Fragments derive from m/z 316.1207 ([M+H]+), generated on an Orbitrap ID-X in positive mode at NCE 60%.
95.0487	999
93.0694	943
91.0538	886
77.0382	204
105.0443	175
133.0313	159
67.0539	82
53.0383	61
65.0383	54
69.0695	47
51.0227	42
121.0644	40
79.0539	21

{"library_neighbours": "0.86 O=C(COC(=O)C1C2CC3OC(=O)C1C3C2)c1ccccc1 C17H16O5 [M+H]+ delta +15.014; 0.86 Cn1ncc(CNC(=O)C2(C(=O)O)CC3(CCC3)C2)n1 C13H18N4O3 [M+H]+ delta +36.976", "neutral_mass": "315.1140", "candidate_formulas": "C9H22ClN5O3S (+0.7 ppm), C16H18N3O2P (-0.8 ppm), C14H21NO5S (-2.0 ppm), C9H20Cl2FN7 (-2.2 ppm); 19 CHNOPSFCl formulas within 5 ppm", "formula": "C14H21NO5S", "smiles": "O=C(O)C1(C(=O)NCC2CCS(=O)(=O)C2)CC2(CCC2)C1"}
